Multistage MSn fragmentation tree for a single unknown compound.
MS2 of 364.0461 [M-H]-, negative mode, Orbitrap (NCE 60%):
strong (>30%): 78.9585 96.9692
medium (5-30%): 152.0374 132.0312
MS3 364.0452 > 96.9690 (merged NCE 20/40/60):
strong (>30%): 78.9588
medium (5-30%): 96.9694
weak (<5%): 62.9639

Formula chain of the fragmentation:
C10H12FN5O7P- -(C10H10FN5O3)-> H2O4P-
formula: C10H13FN5O7P
smiles: Nc1nc(F)nc2c1ncn2C1OC(COP(=O)(O)O)C(O)C1O
name: fludarabine phosphate
